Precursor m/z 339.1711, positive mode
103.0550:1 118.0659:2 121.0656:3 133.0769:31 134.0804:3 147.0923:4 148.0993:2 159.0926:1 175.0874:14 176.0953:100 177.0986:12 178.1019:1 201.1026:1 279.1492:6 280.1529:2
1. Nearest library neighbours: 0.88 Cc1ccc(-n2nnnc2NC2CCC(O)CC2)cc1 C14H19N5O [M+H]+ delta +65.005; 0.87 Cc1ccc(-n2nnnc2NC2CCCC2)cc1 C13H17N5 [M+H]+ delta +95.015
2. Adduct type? [M+H]+
3. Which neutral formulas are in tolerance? C17H23FN2O4 (-1.1 ppm), C20H22N2O3 (+2.3 ppm), C16H26F3O2P (+4.6 ppm); 45 CHNOPSFCl formulas within 10 ppm
4. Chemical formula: C20H22N2O3
5. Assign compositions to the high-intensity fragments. 176.0953 C10H12N2O+, 175.0874 C10H11N2O+, 133.0769 C8H9N2+
6. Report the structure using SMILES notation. COC(=O)C(Cc1ccccc1)Nc1ccc2c(c1)CCC(=O)N2C
7. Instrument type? Bruker timsTOF Pro 2
8. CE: 40 eV
9. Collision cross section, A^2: 184.8
